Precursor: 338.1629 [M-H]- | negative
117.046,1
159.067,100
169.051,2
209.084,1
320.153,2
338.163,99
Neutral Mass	339.1695
Candidate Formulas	C15H22FN5O3 (-1.4 ppm), C9H23FN9O2P (+1.6 ppm), C18H21N5O2 (+1.9 ppm), C16H26N3O3P (-3.0 ppm), C10H25N7O4S (+3.8 ppm); 34 CHNOPSFCl formulas within 10 ppm
Formula	C18H21N5O2
Smiles	O=C(Nc1ccccc1-c1nnc[nH]1)C1CC(=O)N(C2CCCC2)C1
Name	1-cyclopentyl-5-oxo-N-[2-(4H-1,2,4-triazol-3-yl)phenyl]pyrrolidine-3-carboxamide
Instrument	Bruker timsTOF Pro 2
Collision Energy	stepped 20/40/60 eV
Ccs	182.7
